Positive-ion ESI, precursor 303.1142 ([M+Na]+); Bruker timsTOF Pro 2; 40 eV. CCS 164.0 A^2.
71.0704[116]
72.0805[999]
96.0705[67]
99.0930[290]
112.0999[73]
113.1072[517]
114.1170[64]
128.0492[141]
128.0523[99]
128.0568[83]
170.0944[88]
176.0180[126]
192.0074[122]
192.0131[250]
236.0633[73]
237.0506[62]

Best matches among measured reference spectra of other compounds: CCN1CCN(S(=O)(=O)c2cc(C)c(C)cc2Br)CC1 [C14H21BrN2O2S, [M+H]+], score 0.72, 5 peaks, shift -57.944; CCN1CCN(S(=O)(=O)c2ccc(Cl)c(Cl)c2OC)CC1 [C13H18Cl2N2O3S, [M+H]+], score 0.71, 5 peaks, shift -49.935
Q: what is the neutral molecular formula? C14H20N2O2S
What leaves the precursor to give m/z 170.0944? C4H7NO2S
Inferred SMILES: O=C1CCN(CCOc2ccc(SC)cc2)CCN1
